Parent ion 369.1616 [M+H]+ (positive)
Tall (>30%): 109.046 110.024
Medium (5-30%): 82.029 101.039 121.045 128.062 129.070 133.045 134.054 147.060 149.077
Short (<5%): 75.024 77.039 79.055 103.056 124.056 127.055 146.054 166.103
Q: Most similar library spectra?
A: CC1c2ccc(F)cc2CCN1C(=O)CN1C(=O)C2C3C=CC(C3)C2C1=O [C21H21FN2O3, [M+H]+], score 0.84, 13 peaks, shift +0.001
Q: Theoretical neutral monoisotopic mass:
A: 368.1536
Q: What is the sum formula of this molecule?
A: C21H21FN2O3
Q: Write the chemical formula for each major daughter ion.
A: 149.077 C10H10F+, 147.060 C10H8F+, 134.054 C9H7F+, 129.070 C10H9+, 121.045 C8H6F+, 109.046 C7H6F+, 101.039 C8H5+, 82.029 C4H4NO+
Q: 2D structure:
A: O=C(CN1C(=O)C2C3C=CC(C3)C2C1=O)NCC1(c2cccc(F)c2)CC1
Q: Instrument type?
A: Bruker timsTOF Pro 2
Q: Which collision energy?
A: 60 eV
Q: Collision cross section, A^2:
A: 182.9
